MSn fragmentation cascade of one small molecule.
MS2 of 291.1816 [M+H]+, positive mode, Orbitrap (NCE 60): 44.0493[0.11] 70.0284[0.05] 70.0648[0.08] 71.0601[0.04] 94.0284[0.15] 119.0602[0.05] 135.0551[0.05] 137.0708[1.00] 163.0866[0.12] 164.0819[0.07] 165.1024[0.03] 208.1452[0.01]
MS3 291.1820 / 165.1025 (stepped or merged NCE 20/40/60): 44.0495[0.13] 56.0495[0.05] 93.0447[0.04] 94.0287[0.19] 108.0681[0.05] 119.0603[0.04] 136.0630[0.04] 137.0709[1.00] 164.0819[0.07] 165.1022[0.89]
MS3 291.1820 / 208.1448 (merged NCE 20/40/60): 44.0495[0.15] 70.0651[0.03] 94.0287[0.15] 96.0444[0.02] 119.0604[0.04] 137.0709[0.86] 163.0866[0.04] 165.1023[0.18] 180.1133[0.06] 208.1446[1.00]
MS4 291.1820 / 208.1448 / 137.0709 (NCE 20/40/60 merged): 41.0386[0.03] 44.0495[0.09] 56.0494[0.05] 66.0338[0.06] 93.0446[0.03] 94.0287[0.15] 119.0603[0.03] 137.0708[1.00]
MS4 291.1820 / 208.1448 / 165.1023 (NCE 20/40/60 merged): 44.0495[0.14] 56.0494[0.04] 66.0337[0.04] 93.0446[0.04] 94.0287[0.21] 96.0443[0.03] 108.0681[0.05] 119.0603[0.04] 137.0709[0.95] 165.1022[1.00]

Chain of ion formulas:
C15H23N4O2+, minus C6H10N2O gives C9H13N2O+
C15H23N4O2+, minus C4H5NO gives C11H18N3O+, minus C4H9N gives C7H9N2O+
C15H23N4O2+, minus C4H5NO gives C11H18N3O+, minus C2H5N gives C9H13N2O+
Formula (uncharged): C15H22N4O2. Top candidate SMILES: N(C(=O)N1CCN(c2cccc(OCC)n2)CC1)C1CC1.
